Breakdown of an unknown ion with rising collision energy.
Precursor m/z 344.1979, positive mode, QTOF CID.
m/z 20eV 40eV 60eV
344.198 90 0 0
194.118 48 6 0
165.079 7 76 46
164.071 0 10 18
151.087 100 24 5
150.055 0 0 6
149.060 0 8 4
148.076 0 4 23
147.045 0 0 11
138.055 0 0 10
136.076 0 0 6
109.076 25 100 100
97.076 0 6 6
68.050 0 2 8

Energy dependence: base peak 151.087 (C8H11N2O+) at low CE -> 109.076 (C6H9N2+) at high CE.
PRECURSOR_TYPE: [M+H]+. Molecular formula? C19H25N3O3. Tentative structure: CCOc1cc2c(cc1NC(=O)CCc1cn(C)nc1C)OC(C)C2.
